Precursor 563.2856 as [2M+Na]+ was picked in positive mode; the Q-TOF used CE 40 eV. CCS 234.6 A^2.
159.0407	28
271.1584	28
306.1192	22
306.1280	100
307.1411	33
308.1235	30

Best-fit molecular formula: C15H18N4O.
